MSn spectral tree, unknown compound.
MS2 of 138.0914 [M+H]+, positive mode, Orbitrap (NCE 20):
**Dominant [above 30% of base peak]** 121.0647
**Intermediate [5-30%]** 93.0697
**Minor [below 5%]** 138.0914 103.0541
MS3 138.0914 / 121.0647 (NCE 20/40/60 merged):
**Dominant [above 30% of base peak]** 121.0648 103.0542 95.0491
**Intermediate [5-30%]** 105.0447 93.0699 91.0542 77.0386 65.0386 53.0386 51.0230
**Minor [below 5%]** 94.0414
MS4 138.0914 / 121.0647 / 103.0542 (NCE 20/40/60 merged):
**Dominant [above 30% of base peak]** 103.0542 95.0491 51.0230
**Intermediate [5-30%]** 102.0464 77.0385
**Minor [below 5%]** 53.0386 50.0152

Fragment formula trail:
C8H12NO+, minus H3N gives C8H9O+, minus H2O gives C8H7+
Q: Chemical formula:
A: C8H11NO
Q: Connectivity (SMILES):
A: NCCc1cccc(O)c1
Q: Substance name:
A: m-Tyramine
